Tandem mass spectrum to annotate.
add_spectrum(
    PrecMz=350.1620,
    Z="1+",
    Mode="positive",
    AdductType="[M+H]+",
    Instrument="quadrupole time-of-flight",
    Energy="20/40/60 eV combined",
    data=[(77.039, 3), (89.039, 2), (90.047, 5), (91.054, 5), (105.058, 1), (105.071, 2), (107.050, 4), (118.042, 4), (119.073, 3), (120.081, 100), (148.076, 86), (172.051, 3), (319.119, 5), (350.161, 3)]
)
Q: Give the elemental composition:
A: C19H19N5O2
Q: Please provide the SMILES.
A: CNC(=O)c1ccc(CN(C)C(=O)c2cnn(-c3ccccc3)n2)cc1
